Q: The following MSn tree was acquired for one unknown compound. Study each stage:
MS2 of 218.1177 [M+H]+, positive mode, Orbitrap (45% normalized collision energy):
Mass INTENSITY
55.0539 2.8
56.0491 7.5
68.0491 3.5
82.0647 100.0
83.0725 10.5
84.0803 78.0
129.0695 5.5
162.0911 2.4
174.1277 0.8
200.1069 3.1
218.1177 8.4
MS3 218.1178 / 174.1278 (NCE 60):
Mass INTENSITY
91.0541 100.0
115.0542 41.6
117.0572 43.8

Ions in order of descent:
C13H16NO2+, minus CO2 gives C12H16N+
FORMULA: C13H15NO2
NP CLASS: Alkaloids / Lysine alkaloids
SMILES: N12CCCCC1C13CC2C=CC1=CC(=O)O3
MAIN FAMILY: Phyllanthaceae
